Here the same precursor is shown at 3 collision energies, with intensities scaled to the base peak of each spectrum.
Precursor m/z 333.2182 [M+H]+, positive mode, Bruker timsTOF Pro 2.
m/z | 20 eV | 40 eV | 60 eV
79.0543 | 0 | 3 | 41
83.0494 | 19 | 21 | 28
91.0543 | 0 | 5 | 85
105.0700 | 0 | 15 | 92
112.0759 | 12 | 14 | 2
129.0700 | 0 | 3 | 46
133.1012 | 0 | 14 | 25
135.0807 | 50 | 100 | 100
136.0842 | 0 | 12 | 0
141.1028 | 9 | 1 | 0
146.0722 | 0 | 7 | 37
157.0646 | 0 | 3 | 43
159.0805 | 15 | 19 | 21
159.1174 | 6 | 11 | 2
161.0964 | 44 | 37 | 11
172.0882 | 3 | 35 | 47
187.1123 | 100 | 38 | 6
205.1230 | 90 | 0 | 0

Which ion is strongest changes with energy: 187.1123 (C13H15O+) at the low end, 135.0807 (C9H11O+) at the high end.
Fragments	205.1230 C13H17O2+; 187.1123 C13H15O+; 172.0882 C12H12O+; 161.0964 C11H13O+; 159.1174 C12H15+; 159.0805 C11H11O+; 157.0646 C11H9O+; 146.0722 C10H10O+
Formula	C19H28N2O3
Smiles	Cc1ccc(CNC(=O)N(C)C2CCC2)c(OCC2CCOC2)c1
